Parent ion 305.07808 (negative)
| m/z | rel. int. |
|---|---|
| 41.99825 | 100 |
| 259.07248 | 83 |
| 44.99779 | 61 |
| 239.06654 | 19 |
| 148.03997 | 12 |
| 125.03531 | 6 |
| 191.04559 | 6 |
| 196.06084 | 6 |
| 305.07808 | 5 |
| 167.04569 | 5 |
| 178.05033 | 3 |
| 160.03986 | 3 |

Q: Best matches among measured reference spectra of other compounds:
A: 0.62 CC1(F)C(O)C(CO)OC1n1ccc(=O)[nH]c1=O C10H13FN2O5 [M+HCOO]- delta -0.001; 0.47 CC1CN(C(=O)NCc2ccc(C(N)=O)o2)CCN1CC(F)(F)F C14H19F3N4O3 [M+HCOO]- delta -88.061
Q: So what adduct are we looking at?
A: [M+HCOO]-
Q: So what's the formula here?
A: C10H13FN2O5
Q: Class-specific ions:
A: 41.99825 = cyanate
Q: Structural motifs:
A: alcohol, pyrimidine
Q: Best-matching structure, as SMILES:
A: Cc1cn(C2OC(CO)C(O)C2F)c(=O)[nH]c1=O
Q: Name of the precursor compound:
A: Clevudine
Q: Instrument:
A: Orbitrap ID-X, MSn scans merged into one pseudo-MS2
Q: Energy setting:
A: merged NCE 15/20/40/60
